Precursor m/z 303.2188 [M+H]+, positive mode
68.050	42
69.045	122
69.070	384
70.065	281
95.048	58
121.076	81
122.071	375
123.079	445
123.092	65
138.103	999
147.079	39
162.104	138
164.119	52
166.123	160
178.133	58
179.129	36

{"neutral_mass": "302.2107", "candidate_formulas": "C17H26N4O (+2.9 ppm), C17H34S2 (+4.4 ppm), C14H30N4OS (-8.3 ppm); 9 CHNOPSFCl formulas within 10 ppm", "formula": "C17H26N4O", "precursor_ion": "C17H27N4O+", "diagnostic_ions": "70.065 = pyrrolinium (proline/pyrrolidine immonium)", "smiles": "c1cc(NC2CCN(C(=O)C3CCCC3)C2)nc(C(C)C)n1", "name": "N-(1-cyclopentanecarbonylpyrrolidin-3-yl)-2-(propan-2-yl)pyrimidin-4-amine", "instrument": "Bruker timsTOF Pro 2", "collision_energy": "60 eV", "ccs": "181.3"}
